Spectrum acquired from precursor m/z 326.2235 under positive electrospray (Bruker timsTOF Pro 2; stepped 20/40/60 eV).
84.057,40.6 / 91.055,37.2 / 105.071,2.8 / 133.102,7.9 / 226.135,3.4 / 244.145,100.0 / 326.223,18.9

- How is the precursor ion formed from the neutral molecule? [M+H]+
- What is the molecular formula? C20H27N3O
- Top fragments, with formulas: 244.145 C14H18N3O+, 91.055 C7H7+, 84.057 C3H6N3+
- Report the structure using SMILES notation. CC(C)C(C(=O)Nc1ccn(C2CCCCC2)n1)c1ccccc1
